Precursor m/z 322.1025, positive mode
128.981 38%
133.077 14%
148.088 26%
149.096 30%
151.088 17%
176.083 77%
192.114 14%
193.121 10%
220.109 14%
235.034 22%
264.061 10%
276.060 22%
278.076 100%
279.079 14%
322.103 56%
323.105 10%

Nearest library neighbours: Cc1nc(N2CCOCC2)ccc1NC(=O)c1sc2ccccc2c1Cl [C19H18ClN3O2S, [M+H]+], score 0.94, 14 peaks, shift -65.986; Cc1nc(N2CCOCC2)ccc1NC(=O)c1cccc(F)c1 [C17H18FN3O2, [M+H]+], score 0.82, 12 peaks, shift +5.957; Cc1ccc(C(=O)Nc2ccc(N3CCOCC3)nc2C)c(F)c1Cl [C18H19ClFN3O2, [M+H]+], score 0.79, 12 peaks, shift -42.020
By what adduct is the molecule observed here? [M+H]+
What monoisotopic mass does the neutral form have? 321.0947
Which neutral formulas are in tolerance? C15H16FN3O2S (+1.5 ppm), C7H21ClFN7S2 (-6.3 ppm), C20H16ClNO (+9.9 ppm); 62 CHNOPSFCl formulas within 10 ppm
Based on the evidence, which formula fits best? C15H16FN3O2S
Identify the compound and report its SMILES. Cc1nc(N2CCOCC2)ccc1NC(=O)c1sccc1F
MS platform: Bruker timsTOF Pro 2
CE: 40 eV
Collision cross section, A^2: 176.8
